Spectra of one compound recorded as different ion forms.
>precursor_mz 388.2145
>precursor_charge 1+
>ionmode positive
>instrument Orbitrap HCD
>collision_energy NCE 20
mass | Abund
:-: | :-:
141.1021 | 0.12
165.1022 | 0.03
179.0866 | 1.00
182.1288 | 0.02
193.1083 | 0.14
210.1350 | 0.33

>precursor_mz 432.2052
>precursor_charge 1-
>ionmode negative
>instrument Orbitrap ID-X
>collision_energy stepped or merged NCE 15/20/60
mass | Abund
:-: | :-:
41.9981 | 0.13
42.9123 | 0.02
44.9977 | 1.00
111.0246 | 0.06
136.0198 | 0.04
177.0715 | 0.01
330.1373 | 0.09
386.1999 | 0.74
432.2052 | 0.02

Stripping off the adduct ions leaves 387.2072 from 388.2145 as [M+H]+; 387.2070 from 432.2052 as [M+HCOO]-.
Proposed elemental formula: C20H26FN5O2
Which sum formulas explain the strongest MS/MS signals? from the [M+HCOO]- precursor, 386.1999 C20H25FN5O2-, 330.1373 C16H17FN5O2-, 111.0246 C6H4FO-, 41.9981 CNO-
What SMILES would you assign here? CC1(C)CC(NC(=O)N2CCC(Cn3ccnn3)CC2)c2ccc(F)cc2O1
